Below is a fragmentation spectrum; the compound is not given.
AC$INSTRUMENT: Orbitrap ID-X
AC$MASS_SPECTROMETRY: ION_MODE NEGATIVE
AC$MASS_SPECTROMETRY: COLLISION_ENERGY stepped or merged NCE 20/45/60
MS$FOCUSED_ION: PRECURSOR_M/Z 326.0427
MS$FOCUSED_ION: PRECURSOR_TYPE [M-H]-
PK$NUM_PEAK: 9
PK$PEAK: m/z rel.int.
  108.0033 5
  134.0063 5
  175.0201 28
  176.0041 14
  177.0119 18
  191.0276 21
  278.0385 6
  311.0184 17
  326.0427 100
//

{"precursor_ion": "C16H12N3OS2-", "neutral_losses": "CH3 (a methyl radical) to 311.0184, CH4S (methanethiol) to 278.0385", "formula": "C16H13N3OS2", "groups": "amide, thioether, benzene ring, pyridine, thiazole", "smiles": "CSc1cccc(C(=O)Nc2nc(-c3ccccn3)cs2)c1"}
